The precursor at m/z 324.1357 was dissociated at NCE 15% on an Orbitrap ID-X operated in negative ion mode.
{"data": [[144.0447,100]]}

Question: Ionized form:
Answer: [M-H]-
Question: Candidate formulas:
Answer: C9H21FN7O3P (+0.7 ppm), C18H19N3O3 (+1.0 ppm), C17H24ClNO3 (-4.6 ppm); 18 CHNOPSFCl formulas within 5 ppm
Question: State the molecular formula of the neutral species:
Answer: C18H19N3O3
Question: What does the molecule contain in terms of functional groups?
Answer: amide; alcohol; benzene ring
Question: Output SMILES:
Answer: Cn1cccc1C(O)CCNC(=O)c1cc(-c2ccccc2)on1
